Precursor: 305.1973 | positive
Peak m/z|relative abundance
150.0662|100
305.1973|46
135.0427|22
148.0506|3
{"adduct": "[M+H]+", "neutral_mass": "304.1899", "formula": "C16H24N4O2", "precursor_ion": "C16H25N4O2+", "smiles": "CNc1ccc(NC(=O)C(=O)NC2CCCC(C)C2C)cn1", "instrument": "Orbitrap ID-X", "collision_energy": "stepped or merged NCE 20/45/60"}
